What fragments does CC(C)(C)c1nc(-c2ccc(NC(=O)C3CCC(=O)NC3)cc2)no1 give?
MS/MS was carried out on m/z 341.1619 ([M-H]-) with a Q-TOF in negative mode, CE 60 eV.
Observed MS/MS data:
158.036   1.00 C8H4N3O-, 131.048   0.22 C9H7O-, 130.041   0.10 C7H4N3-,
142.043   0.02 C8H4N3-
Collision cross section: 209.1
